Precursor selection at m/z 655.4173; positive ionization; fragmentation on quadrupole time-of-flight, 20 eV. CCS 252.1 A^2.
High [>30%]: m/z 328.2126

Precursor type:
[2M+H]+
Mass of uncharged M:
327.2059
Which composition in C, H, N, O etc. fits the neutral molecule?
C18H25N5O
Parent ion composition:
C36H51N10O2+
Main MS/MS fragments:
328.2126 C18H26N5O+
Index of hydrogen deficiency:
9
